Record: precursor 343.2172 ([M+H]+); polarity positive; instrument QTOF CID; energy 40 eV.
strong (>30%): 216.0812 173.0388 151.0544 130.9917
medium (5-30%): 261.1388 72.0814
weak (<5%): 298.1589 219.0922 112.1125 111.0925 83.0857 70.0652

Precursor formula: C16H31N4O2S+. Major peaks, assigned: 298.1589 C14H24N3O2S+; 261.1388 C10H21N4O2S+; 130.9917 C3H3N2O2S+; 72.0814 C4H10N+. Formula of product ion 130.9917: C3H3N2O2S+. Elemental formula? C16H30N4O2S. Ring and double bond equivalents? 4. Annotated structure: CC(C)n1cc(S(=O)(=O)N(CCN(C)C)C2CCCCC2)cn1.
